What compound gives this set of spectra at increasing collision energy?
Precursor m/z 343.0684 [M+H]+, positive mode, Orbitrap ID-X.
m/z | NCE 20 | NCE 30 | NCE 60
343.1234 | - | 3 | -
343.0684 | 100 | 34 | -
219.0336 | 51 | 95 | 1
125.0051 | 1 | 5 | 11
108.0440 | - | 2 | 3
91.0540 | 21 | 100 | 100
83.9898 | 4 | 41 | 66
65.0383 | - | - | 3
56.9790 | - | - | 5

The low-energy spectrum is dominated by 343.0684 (C16H15N4OS2+), the high-energy spectrum by 91.0540 (C7H7+).
1. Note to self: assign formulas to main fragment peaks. 219.0336 C9H7N4OS+, 91.0540 C7H7+
2. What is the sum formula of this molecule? C16H14N4OS2
3. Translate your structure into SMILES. C(SCc1nnc2sc(-c3ccoc3C)nn12)c1ccccc1
